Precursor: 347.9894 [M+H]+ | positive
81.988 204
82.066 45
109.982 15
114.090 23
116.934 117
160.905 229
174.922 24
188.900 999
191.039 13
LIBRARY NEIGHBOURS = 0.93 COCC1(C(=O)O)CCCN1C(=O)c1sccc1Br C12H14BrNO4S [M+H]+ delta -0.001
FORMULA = C12H14BrNO4S
PRECURSOR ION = C12H15BrNO4S+
FRAGMENTS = 188.900 C5H2BrOS+; 160.905 C4H2BrS+; 81.988 C4H2S+
SMILES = C(=O)(c1cc(Br)cs1)N1CCCC1(COC)C(=O)O
NAME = 1-(4-bromothiophene-2-carbonyl)-2-(methoxymethyl)pyrrolidine-2-carboxylic acid
INSTRUMENT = Bruker timsTOF Pro 2
COLLISION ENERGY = 60 eV
CCS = 165.4
